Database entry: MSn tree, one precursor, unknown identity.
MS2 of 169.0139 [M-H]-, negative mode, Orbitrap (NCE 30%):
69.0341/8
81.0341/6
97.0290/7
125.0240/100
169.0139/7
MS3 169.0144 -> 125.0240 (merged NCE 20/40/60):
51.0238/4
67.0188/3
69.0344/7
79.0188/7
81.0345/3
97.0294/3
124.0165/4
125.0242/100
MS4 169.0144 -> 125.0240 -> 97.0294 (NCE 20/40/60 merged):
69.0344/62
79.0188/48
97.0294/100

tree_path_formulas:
C7H5O5- -(CO2)-> C6H5O3- -(CO)-> C5H5O2-
- Write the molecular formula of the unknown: C7H6O5
- Annotated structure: O=C(O)c1cc(O)c(O)c(O)c1
- Any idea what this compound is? Gallic acid
